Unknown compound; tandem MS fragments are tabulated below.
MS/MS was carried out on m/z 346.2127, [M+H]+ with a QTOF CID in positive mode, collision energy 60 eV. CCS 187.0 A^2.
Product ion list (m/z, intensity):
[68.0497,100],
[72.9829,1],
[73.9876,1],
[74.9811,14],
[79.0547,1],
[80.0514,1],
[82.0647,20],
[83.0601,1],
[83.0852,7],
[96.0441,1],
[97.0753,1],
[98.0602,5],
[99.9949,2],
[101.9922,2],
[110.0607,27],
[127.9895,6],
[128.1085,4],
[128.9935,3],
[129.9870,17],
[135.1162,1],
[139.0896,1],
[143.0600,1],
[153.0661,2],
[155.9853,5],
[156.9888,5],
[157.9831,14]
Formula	C19H27N3O3
Smiles	c1(CN(Cc2c(C)noc2C)C(=O)CC2CCCC2)c(C)noc1C
